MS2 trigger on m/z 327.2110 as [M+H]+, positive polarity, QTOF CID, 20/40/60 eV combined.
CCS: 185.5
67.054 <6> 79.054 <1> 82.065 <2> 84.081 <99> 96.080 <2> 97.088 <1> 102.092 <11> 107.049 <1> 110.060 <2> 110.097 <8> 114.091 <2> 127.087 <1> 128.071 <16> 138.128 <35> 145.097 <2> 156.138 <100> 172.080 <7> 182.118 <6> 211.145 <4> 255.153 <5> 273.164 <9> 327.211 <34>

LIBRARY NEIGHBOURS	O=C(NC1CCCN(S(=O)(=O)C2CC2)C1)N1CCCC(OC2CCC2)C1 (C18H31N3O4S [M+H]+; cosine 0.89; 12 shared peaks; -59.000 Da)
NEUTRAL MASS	326.2028
FORMULA	C17H30N2O2S
FRAGMENTS	156.138 C9H18NO+, 138.128 C9H16N+, 84.081 C5H10N+
GROUPS	urea; thioether; piperidine
SMILES	CCSC1CCC(NC(=O)N2CCC(OCC3CC3)CC2)C1
NAME	4-(cyclopropylmethoxy)-N-[3-(ethylsulfanyl)cyclopentyl]piperidine-1-carboxamide
